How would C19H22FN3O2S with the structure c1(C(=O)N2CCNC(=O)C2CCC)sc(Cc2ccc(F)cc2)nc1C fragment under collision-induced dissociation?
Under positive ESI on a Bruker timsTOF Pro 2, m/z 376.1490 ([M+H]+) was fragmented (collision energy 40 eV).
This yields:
109.0452 10
112.0219 36
141.1029 8
206.0445 19
207.0508 12
208.0558 7
234.0392 100
236.0345 6
277.0814 49
376.1492 19
